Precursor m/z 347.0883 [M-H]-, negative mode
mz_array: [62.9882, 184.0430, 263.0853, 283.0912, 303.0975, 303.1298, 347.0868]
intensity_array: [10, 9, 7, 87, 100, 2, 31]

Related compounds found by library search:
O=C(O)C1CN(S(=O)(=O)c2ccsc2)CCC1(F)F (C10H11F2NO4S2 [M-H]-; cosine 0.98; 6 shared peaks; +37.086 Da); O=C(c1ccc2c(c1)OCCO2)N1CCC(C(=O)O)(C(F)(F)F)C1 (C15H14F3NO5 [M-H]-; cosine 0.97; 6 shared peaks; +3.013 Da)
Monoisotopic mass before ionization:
348.0955
State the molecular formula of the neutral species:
C14H18F2N2O4S
Fragment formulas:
303.0975 C13H17F2N2O2S-; 283.0912 C13H16FN2O2S-
Mass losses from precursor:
CO2 (carbon dioxide) to 303.0975
Report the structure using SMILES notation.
CN(C)c1cccc(S(=O)(=O)N2CCC(F)(F)C(C(=O)O)C2)c1
Instrument:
Orbitrap ID-X
Energy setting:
NCE 15%
